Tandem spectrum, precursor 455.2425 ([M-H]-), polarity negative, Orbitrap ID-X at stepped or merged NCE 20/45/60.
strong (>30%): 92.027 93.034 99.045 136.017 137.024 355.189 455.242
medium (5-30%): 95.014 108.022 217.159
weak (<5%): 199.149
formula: C27H36O6
precursor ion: C27H35O6-
fragments: 137.024 C7H5O3-, 99.045 C5H7O2-, 93.034 C6H5O-
rdbe: 10
class: Sesquiterpenoids
smiles: CC=C(C)C(=O)OC1C=C(C)CC(OC(=O)c2ccc(O)cc2)C2C1(C)CCC2(O)C(C)C
main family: Apiaceae
